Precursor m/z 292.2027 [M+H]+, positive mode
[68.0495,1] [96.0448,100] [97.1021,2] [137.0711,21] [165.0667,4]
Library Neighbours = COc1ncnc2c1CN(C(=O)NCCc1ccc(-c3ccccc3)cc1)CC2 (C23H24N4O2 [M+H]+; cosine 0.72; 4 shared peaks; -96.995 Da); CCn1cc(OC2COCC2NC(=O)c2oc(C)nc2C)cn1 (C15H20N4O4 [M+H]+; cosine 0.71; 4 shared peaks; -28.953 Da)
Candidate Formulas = C9H25N9S (+0.2 ppm), C16H25N3O2 (+2.6 ppm), C14H30NO3P (-3.1 ppm), C13H29N3O2S (-9.0 ppm); 9 CHNOPSFCl formulas within 10 ppm
Formula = C16H25N3O2
Smiles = C1CCCC(CN(C)C(=O)Cc2c(C)nc(C)[nH]c2=O)C1
Instrument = Bruker timsTOF Pro 2
Collision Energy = 60 eV
Ccs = 173.1
